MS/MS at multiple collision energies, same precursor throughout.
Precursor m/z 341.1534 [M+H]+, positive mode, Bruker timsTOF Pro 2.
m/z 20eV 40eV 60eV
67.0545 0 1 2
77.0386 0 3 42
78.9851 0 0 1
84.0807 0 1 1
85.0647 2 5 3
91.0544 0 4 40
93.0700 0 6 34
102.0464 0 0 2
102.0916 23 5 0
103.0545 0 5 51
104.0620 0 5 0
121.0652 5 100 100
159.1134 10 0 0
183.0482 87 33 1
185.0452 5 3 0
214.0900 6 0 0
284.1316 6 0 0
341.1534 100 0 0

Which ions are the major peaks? 183.0482 C9H11O2S+, 159.1134 C7H15N2O2+, 103.0545 C8H7+, 102.0916 C5H12NO+, 91.0544 C7H7+, 77.0386 C6H5+
Formula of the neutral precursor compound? C16H24N2O4S
Compound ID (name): 1-[1-(4-methanesulfonylphenyl)ethyl]-1-methyl-3-[(oxolan-2-yl)methyl]urea
Structure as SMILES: CC(c1ccc(S(C)(=O)=O)cc1)N(C)C(=O)NCC1CCCO1
